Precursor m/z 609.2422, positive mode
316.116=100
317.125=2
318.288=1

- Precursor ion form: [2M+Na]+
- Give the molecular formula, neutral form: C15H19NO5
- Fragment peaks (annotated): 316.116 C15H19NNaO5+
- MS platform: Bruker timsTOF Pro 2
- Energy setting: 20 eV
- Collision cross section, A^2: 251.1
